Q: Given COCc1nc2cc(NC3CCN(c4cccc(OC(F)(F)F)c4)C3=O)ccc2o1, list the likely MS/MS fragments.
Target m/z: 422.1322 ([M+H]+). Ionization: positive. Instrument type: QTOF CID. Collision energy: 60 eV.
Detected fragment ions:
intense: 132.0463; 185.0717; 190.0482. moderate: 104.0500; 105.0574; 117.0579; 118.0654; 130.0656; 131.0669; 146.0604; 157.0768; 159.0569; 160.0631; 172.0640; 173.0716; 184.0641; 188.0326; 202.0483; 204.0643; 216.0643.
